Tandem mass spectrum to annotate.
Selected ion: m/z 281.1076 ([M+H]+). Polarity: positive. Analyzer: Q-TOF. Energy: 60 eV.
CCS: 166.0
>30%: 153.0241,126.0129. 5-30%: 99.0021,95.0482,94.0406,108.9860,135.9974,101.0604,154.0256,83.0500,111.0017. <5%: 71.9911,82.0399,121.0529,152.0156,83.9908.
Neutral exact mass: 280.0994. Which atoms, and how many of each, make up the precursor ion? C12H17N4O2S+. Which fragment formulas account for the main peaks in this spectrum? 153.0241 C5H5N4S+, 135.9974 C5H2N3S+, 95.0482 C6H7O+. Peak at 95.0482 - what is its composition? C6H7O+. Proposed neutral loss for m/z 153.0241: C7H12O2. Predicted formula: C12H16N4O2S. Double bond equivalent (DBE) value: 7. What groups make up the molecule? ester, thioether, imidazole, pyrimidine. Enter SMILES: n1c(SC(C)CCC(=O)OCC)[nH]c2cncnc12. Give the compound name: ethyl 4-(7H-purin-8-ylsulfanyl)pentanoate.
